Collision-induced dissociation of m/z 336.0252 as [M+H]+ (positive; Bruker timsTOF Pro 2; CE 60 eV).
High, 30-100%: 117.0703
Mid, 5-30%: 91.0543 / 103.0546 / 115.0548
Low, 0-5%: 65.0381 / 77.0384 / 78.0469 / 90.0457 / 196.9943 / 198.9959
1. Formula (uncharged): C12H18BrNO3S
2. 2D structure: Cc1cc(C)c(S(=O)(=O)NCCCO)c(C)c1Br
